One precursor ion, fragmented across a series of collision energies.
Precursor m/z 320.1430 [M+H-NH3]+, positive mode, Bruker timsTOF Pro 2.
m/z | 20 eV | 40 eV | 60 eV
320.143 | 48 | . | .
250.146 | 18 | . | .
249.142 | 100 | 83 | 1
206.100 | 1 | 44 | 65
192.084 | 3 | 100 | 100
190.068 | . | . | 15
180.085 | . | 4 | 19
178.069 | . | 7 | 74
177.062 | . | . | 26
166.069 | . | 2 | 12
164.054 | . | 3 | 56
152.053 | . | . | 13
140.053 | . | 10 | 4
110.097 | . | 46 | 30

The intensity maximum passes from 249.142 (C14H21N2S+) at low energy to 192.084 (C11H14NS+) at high energy.
{"fragments": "249.142 C14H21N2S+, 206.100 C12H16NS+, 192.084 C11H14NS+, 190.068 C11H12NS+, 180.085 C10H14NS+, 178.069 C10H12NS+, 177.062 C10H11NS+, 166.069 C9H12NS+", "formula": "C16H24N4O2S", "smiles": "CC(C(=O)NC(N)=O)N1CCC(c2nc3c(s2)CCCC3)CC1"}
